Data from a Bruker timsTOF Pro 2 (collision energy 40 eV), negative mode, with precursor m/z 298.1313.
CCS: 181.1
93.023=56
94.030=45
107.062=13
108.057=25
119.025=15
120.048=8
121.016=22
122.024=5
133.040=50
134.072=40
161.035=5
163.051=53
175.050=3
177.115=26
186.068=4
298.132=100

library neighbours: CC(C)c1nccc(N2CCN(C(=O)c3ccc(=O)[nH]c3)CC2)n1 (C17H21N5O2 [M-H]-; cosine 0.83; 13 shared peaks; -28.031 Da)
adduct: [M-H]-
candidate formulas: C15H17N5O2 (+1.2 ppm), C12H18FN5O3 (-2.6 ppm), C14H21NO6 (+5.6 ppm), C12H23F2NO3S (+6.4 ppm); 24 CHNOPSFCl formulas within 10 ppm
formula: C15H17N5O2
groups: amide, pyridine, piperazine, pyrimidine
smiles: Cc1ccnc(N2CCN(C(=O)c3ccc(=O)[nH]c3)CC2)n1
name: 5-[4-(4-methylpyrimidin-2-yl)piperazine-1-carbonyl]-1,2-dihydropyridin-2-one
